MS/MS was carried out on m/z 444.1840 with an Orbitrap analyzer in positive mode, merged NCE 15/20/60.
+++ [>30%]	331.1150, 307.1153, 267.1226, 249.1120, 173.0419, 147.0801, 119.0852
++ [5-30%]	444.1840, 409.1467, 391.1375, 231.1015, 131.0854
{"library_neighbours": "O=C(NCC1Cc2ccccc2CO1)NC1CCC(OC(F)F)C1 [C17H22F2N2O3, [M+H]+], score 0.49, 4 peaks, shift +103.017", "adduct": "[M+NH4]+", "candidate_formulas": "C24H26O5S (+0.2 ppm), C18H19FN10S (+0.7 ppm), C14H22ClF3N8O2 (-1.1 ppm), C16H21F2N8O2P (+2.0 ppm), C14H28Cl2N8OS (+4.2 ppm); 101 CHNOPSFCl formulas within 5 ppm", "formula": "C24H26O5S", "rdbe": "12", "smiles": "Cc1ccc(C2OC(CO)C(O)C(O)C2O)cc1Cc1ccc(-c2ccccc2)s1"}
